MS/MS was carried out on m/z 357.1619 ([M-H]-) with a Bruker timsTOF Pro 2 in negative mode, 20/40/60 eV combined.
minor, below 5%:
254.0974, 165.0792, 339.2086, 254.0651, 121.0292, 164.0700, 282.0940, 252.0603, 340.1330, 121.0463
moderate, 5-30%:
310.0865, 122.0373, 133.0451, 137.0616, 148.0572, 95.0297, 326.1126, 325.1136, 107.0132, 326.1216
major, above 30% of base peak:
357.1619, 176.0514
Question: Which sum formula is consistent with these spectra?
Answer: C20H23FN2O3
Question: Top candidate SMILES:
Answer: c1(OC)ccc(CN(C)C(=O)NC2CC2c2ccc(F)cc2)cc1OC
